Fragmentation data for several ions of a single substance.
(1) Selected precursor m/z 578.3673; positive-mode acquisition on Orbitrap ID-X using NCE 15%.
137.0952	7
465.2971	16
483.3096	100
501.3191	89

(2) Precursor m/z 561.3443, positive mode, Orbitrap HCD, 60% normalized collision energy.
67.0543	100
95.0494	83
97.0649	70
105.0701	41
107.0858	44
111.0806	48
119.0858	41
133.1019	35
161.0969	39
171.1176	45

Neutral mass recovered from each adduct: 560.3335 from 578.3673 as [M+NH4]+; 560.3370 from 561.3443 as [M+H]+.
Formula: C32H48O8
Peak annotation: from the [M+H]+ precursor, 171.1176 C13H15+, 111.0806 C7H11O+, 97.0649 C6H9O+, 95.0494 C6H7O+, 67.0543 C5H7+
Class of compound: Steroids and steroid derivatives
Annotation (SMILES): CC(=O)OC(C)(C)C=CC(=O)C(C)(O)C1C(O)CC2(C)C3CC=C4C(CC(O)C(O)C4(C)C)C3(C)C(=O)CC12C
Exam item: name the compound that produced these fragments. CUCURBITACIN Q1
Most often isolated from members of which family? Elaeocarpaceae
